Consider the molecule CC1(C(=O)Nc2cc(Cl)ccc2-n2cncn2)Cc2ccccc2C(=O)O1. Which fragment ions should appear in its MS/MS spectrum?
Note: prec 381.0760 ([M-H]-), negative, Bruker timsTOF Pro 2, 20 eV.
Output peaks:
- 381.0765 = 100
- 337.0870 = 94
- 193.0288 = 24
- 310.0771 = 6
- 166.0180 = 4
